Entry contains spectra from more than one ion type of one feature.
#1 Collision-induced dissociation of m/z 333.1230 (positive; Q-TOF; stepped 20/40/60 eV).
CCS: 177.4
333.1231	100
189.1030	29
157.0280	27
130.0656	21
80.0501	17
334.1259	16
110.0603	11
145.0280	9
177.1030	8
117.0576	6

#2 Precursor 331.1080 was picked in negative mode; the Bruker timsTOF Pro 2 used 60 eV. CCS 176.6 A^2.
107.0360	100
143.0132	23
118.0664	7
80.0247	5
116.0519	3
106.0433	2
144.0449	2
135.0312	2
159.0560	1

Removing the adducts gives 332.1157 from 333.1230 as [M+H]+; 332.1153 from 331.1080 as [M-H]-.
formula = C15H17ClN6O
fragments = from the [M+H]+ precursor, 189.1030 C11H13N2O+; 157.0280 C5H6ClN4+; 130.0656 C9H8N+; 110.0603 C6H8NO+; 80.0501 C5H6N+
smiles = CN1C(=O)CC(CNc2ncnc(N)c2Cl)C1c1ccncc1
